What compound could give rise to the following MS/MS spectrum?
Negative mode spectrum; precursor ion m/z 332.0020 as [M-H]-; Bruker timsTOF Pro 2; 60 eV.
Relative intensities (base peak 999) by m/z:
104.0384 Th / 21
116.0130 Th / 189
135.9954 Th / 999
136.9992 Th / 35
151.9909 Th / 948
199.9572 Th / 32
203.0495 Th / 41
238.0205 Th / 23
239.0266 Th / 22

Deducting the [M-H]- adduct from the precursor gives 332.0020 + 1.0073 = 333.0093 Da.
Mass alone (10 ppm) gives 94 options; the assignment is C13H8ClN5O2S, error +1.7 ppm, RDBE 12.
Which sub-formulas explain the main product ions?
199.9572 C7H3ClNO2S-, loss of C6H4N4
135.9954 C7H3ClN-, loss of C6H4N4O2S
Parts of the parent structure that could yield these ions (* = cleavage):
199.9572 *S(=O)(=O)c1ccc(C#N)c(Cl)c1
135.9954 *c1ccc(C#N)c(Cl)c1
ID: N#Cc1ccc(S(=O)(=O)Nc2ccc3[nH]nnc3c2)cc1Cl  FORMULA: C13H8ClN5O2S
